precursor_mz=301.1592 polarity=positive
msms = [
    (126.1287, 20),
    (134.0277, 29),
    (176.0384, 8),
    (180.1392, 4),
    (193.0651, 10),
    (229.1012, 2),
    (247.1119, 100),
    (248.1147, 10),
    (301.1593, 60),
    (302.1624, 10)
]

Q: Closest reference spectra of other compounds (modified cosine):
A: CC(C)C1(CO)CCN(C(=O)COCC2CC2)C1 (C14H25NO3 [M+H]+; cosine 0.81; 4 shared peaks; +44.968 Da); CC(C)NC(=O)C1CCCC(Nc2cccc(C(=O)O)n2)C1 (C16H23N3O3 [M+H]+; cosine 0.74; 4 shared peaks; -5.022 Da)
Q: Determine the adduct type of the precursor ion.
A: [M+H]+
Q: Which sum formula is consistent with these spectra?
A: C14H24N2O3S
Q: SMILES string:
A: O=C(CCN1CCCS1(=O)=O)N(C1CCC1)C1CCC1
Q: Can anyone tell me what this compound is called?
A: N,N-dicyclobutyl-3-(1,1-dioxo-1lambda6,2-thiazolidin-2-yl)propanamide
Q: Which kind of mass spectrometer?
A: Bruker timsTOF Pro 2
Q: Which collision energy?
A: 20 eV
Q: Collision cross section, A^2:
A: 167.0
